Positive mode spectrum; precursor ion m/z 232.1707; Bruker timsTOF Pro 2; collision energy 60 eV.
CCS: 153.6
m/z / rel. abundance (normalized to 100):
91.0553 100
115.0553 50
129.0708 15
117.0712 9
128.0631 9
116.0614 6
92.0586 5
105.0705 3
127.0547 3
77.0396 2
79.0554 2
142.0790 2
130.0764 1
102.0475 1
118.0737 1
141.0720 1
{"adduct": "[M+H-H2O]+", "neutral_mass": "249.1729", "fragments": "129.0708 C10H9+, 128.0631 C10H8+, 127.0547 C10H7+, 117.0712 C9H9+, 115.0553 C9H7+, 91.0553 C7H7+", "formula": "C15H23NO2", "rdbe": "5", "smiles": "CCC(=O)NCC(C)(Cc1ccccc1)C(C)O", "name": "N-(2-benzyl-3-hydroxy-2-methylbutyl)propanamide"}
